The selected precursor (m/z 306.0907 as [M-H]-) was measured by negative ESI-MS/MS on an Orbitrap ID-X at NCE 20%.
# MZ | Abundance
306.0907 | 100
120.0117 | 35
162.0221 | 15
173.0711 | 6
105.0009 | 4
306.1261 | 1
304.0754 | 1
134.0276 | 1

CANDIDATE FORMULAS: C7H20ClFN5O3P (+1.1 ppm), C14H17N3O3S (-3.5 ppm), C8H16F3N3O6 (-3.7 ppm), C10H19ClN5O2P (+4.8 ppm); 23 CHNOPSFCl formulas within 5 ppm
FORMULA: C14H17N3O3S
NAME: N-{2-hydroxy-2-[4-(1H-pyrazol-1-yl)phenyl]ethyl}cyclopropanesulfonamide
SMILES: O=S(=O)(NCC(O)c1ccc(-n2cccn2)cc1)C1CC1
